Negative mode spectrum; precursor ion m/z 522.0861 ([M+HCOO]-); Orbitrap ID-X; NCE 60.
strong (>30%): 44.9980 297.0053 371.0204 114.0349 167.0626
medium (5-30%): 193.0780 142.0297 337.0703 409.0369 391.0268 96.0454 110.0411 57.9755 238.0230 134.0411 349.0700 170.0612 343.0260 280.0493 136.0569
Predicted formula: C21H15F4N5O2S
Any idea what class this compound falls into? Azolidines / Imidazolidines
Give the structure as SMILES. CNC(=O)c1ccc(N2C(=S)N(c3cnc(C#N)c(C(F)(F)F)c3)C(=O)C23CCC3)cc1F
Substance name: apalutamide
